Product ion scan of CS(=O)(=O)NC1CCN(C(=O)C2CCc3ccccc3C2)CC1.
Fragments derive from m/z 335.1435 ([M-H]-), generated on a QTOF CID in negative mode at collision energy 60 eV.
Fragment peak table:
| m/z | rel. int. | ion |
|---|---|---|
| 63.963 | 20 | O2S- |
| 76.972 | 2 | CHO2S- |
| 77.978 | 23 | CH2O2S- |
| 78.974 | 70 | HNO2S- |
| 78.987 | 43 | CH3O2S- |
| 93.997 | 100 | CH4NO2S- |
| 104.989 | 25 | C2H3NO2S- |
| 115.010 | 5 | C4H5NOS- |
| 120.012 | 99 | C3H6NO2S- |
| 129.069 | 4 | C10H9- |
| 144.036 | 10 | C5H8N2OS- |
| 162.046 | 15 | C5H10N2O2S- |
| 174.093 | 28 | C11H12NO- |
| 175.055 | 2 | C6H11N2O2S- |
| 177.070 | 51 | C6H13N2O2S- |
| 202.124 | 39 | C13H16NO- |
CCS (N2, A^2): 189.7
